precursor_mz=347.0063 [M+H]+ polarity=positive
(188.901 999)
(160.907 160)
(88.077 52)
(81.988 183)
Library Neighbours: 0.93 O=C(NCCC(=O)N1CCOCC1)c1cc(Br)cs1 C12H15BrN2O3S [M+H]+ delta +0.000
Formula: C12H15BrN2O3S
Fragments: 188.901 C5H2BrOS+; 160.907 C4H2BrS+; 88.077 C4H10NO+; 81.988 C4H2S+
Smiles: O=C(NCCC(=O)N1CCOCC1)c1csc(Br)c1
Instrument: Bruker timsTOF Pro 2
Collision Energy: 60 eV
Ccs: 172.5
